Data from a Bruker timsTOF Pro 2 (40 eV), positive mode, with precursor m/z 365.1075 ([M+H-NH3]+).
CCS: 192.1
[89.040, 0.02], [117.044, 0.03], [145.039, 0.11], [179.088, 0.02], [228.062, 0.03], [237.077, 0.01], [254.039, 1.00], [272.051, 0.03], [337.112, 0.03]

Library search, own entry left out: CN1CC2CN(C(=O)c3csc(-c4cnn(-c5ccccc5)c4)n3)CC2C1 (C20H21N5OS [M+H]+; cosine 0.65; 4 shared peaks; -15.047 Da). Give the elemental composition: C19H19N5O2S. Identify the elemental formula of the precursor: C19H17N4O2S+. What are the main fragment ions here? 254.039 C13H8N3OS+. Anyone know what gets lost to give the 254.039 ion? C6H9NO. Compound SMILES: NC(=O)C1CCCCN1C(=O)c1nc(-c2cccs2)n(-c2ccccc2)n1.
